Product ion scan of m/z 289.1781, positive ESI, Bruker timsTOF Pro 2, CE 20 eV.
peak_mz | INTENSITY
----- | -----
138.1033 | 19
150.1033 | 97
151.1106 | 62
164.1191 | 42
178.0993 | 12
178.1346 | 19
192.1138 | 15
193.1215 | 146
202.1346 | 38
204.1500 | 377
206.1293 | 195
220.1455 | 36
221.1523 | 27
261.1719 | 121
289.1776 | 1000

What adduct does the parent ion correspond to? [M+H]+. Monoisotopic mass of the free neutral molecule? 288.1699. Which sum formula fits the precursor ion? C14H21N6O+. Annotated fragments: 206.1293 C11H16N3O+, 204.1500 C12H18N3+, 150.1033 C8H12N3+. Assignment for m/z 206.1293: C11H16N3O+. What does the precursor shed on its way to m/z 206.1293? C3H5N3. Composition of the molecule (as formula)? C14H20N6O. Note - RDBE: 8. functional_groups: alcohol, aniline nitrogen, pyrrolidine, pyrimidine. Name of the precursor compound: 3-[(1H-1,2,3-triazol-1-yl)methyl]-1-(2,5,6-trimethylpyrimidin-4-yl)pyrrolidin-3-ol. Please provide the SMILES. Cc1nc(C)c(C)c(N2CCC(O)(Cn3ccnn3)C2)n1.
